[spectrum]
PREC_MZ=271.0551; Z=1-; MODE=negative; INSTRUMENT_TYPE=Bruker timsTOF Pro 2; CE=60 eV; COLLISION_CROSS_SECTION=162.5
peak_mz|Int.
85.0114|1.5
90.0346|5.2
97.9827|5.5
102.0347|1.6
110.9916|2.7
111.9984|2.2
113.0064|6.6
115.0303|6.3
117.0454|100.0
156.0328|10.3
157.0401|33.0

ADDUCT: [M-H]-
FORMULA: C14H12N2O2S
SMILES: Cc1occc1SCC(=O)Nc1ccc(C#N)cc1
